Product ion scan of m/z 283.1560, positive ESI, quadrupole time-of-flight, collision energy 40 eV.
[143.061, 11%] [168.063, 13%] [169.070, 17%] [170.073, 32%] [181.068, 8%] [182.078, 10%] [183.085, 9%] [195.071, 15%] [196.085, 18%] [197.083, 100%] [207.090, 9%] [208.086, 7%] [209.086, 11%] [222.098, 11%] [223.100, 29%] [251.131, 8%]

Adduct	[M+H]+
Candidate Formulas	C16H18N4O (+2.3 ppm), C12H23FO6 (+3.0 ppm), C8H22N6O3S (+4.7 ppm), C9H15FN10 (+7.8 ppm), C13H24F2O2S (+7.9 ppm); 19 CHNOPSFCl formulas within 10 ppm
Formula	C16H18N4O
Neutral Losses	CH4O (methanol) to 251.131
Groups	methoxy, aniline nitrogen, nitrile, benzene ring, piperidine, pyrazole
Smiles	COC1CCN(c2cccc(-n3cccn3)c2C#N)CC1
